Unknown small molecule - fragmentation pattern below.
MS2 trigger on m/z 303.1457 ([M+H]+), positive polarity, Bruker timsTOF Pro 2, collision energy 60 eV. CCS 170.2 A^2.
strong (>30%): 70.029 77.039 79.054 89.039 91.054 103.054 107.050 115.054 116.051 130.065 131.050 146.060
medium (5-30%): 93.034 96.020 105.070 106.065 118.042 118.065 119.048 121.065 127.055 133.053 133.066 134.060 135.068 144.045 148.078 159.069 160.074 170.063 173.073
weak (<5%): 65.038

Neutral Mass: 302.1379
Fragments: 131.050 C9H7O+, 116.051 C8H6N+, 115.054 C9H7+, 107.050 C7H7O+, 103.054 C8H7+, 91.054 C7H7+, 89.039 C7H5+, 77.039 C6H5+
Diagnostic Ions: 91.054 = benzyl/tropylium, 77.039 = phenyl
Formula: C15H18N4O3
Smiles: Oc1cccc(C2CN(C(=O)c3cnnn3CC)CCO2)c1
